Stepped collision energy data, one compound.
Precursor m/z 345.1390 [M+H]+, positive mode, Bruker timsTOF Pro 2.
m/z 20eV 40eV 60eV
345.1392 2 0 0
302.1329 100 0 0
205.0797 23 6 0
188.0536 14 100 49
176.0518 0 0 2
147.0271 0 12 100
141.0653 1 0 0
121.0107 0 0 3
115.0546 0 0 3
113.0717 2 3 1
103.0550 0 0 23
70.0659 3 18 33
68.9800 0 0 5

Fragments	302.1329 C16H20N3OS+; 205.0797 C11H13N2S+; 188.0536 C11H10NS+; 70.0659 C4H8N+
Formula	C17H20N4O2S
Smiles	Cc1nc(-c2cccc(CNC(=O)C3CCCN3C(N)=O)c2)cs1
